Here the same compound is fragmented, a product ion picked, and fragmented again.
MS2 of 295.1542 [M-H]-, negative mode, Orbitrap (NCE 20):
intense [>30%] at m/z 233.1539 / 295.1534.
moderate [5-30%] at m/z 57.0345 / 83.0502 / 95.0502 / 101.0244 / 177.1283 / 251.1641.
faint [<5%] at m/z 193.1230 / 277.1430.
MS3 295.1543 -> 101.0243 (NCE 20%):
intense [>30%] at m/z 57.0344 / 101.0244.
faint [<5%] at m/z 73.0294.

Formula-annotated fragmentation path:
C16H23O5- -(C12H18O2)-> C4H5O3-
FORMULA	C16H24O5
CLASS	Lipids and lipid-like molecules > Fatty Acyls > Fatty acids and conjugates
SMILES	CC(=O)CCCC=CC1CC(O)CC1C(O)C=CC(=O)O
